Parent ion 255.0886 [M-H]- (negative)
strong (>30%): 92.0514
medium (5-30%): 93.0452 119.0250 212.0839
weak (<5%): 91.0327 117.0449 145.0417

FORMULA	C13H12N4O2
FRAGMENTS	212.0839 C12H10N3O-; 119.0250 C6H3N2O-; 117.0449 C7H5N2-; 93.0452 C5H5N2-; 92.0514 C6H6N-
GROUPS	amide, pyridine
SMILES	Cc1ncccc1C(=O)Nc1cccc(C(N)=O)n1
NAME	N-(6-carbamoylpyridin-2-yl)-2-methylpyridine-3-carboxamide
INSTRUMENT	Bruker timsTOF Pro 2
COLLISION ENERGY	40 eV
CCS	159.7
